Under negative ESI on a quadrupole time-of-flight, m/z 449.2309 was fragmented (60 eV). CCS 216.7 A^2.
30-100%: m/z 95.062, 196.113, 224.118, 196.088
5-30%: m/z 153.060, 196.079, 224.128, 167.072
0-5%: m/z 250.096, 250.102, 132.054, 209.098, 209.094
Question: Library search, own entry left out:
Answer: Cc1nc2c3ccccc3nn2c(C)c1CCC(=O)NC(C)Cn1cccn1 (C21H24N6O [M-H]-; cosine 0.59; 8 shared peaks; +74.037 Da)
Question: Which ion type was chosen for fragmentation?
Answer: [M+HCOO]-
Question: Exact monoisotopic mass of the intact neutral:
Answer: 404.2325
Question: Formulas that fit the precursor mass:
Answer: C23H28N6O (+0.6 ppm), C19H36ClF3O3 (+5.4 ppm), C12H34Cl2N10O (+8.1 ppm); 64 CHNOPSFCl formulas within 10 ppm
Question: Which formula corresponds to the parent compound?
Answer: C23H28N6O
Question: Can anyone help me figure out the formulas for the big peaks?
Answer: 224.118 C14H14N3-, 196.088 C12H10N3-, 95.062 C5H7N2-
Question: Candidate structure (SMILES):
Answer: Cc1cc(C)n(CCCNC(=O)CCc2c(C)nc3c4ccccc4nn3c2C)n1
